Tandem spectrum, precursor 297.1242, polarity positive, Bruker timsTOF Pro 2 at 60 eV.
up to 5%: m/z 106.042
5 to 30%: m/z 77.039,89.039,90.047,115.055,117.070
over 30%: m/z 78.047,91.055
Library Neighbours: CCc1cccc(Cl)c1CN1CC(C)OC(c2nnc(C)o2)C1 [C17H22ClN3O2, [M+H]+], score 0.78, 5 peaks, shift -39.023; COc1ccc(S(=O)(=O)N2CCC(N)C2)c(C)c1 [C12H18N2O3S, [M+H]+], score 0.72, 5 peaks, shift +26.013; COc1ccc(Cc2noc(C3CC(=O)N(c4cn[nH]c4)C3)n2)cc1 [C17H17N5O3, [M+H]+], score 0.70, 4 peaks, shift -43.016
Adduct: [M+H]+
Formula: C17H16N2O3
Diagnostic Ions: 91.055 = benzyl/tropylium; 77.039 = phenyl
Smiles: O=C(NCc1ccc([N+](=O)[O-])cc1)C1(c2ccccc2)CC1
Name: N-[(4-nitrophenyl)methyl]-1-phenylcyclopropane-1-carboxamide
